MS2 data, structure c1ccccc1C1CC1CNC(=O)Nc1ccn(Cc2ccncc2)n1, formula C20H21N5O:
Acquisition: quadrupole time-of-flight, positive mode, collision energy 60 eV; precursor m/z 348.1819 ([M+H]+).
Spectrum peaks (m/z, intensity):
m/e: 91.055; 92.052; 116.063; 115.055; 129.071; 131.086; 80.051; 122.036
height: 100; 39; 28; 17; 16; 14; 9; 7
assignment: C7H7+; C6H6N+; C9H8+; C9H7+; C10H9+; C10H11+; C5H6N+; C5H4N3O+
Collision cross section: 177.8
